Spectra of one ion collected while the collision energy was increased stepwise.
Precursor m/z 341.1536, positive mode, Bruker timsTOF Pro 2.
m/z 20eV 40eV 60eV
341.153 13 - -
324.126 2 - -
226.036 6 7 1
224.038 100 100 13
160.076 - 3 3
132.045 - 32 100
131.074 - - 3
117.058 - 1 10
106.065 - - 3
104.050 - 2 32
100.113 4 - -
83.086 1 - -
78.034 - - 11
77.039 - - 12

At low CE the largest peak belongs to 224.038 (C10H10NO3S+); by high CE, 132.045 (C8H6NO+) is largest.
- How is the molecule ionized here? [M+H]+
- Main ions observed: 224.038 C10H10NO3S+; 132.045 C8H6NO+; 104.050 C7H6N+; 77.039 C6H5+
- So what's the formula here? C16H24N2O4S
- Molecular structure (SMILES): CC(C)CC(CO)NC(=O)c1ccc(N2CCCS2(=O)=O)cc1
